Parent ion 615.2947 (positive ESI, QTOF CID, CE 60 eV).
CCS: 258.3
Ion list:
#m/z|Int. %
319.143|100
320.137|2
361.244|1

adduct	[2M+Na]+
neutral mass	296.1525
formula	C18H20N2O2
